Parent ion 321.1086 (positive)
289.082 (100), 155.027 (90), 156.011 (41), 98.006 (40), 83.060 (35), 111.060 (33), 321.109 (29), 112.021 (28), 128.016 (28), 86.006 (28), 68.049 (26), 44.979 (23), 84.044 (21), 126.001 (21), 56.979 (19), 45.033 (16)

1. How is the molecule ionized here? [M+H]+
2. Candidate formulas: C10H19F3N2O4S (-1.4 ppm), C13H18F2N2O3S (+2.2 ppm), C12H20ClF3O4 (+3.4 ppm); 38 CHNOPSFCl formulas within 5 ppm
3. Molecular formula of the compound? C13H18F2N2O3S
4. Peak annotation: 289.082 C12H15F2N2O2S+, 156.011 C6H6NO2S+, 155.027 C6H7N2OS+, 128.016 C5H6NOS+, 112.021 C5H6NS+, 111.060 C7H8F+, 98.006 C4H4NS+, 86.006 C3H4NS+
5. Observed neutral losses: CH4O (methanol) to 289.082
6. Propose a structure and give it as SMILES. COCc1ncc(C(=O)NCC2(O)CCC(F)(F)CC2)s1
7. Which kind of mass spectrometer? Orbitrap ID-X, MSn scans merged into one pseudo-MS2
8. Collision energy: stepped or merged NCE 20/30/40/60
